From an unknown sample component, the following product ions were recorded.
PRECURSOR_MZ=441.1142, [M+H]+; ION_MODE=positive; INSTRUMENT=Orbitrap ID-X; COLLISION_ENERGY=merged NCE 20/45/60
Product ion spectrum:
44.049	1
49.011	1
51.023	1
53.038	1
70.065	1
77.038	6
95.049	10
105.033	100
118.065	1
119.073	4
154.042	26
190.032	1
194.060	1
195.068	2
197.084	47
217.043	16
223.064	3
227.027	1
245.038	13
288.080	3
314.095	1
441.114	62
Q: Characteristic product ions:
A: 105.033 = benzoyl; 77.038 = phenyl
Q: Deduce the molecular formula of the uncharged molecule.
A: C22H21ClN4O2S
Q: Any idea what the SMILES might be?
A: O=C(Nc1nc(CC(=O)N2CCN(c3ccccc3Cl)CC2)cs1)c1ccccc1
